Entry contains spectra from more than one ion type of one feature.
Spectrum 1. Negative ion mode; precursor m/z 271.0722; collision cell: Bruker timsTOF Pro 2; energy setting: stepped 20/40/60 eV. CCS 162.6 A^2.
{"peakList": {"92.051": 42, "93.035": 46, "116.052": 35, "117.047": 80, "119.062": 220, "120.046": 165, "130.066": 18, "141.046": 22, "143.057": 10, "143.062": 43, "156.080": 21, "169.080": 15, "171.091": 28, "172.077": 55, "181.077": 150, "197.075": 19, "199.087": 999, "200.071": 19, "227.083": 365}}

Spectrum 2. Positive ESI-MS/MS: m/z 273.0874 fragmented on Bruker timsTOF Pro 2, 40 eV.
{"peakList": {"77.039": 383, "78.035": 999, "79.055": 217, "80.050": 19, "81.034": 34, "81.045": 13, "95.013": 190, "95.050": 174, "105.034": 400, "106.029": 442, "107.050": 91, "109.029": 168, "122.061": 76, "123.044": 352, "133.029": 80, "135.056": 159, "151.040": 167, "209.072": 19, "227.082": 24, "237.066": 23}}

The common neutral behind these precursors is 272.0795 from 271.0722 as [M-H]-, 272.0801 from 273.0874 as [M+H]+.
1. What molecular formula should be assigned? C14H12N2O4
2. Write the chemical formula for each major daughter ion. from the [M+H]+ precursor, 123.044 C7H7O2+, 106.029 C6H4NO+, 105.034 C7H5O+, 78.035 C5H4N+, 77.039 C6H5+
3. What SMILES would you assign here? O=C(O)C1c2ccoc2CCN1C(=O)c1ccccn1
